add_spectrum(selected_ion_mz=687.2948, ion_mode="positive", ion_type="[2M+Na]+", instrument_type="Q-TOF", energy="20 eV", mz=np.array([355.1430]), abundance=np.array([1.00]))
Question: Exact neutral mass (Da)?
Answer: 332.1525
Question: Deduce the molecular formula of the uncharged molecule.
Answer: C21H20N2O2
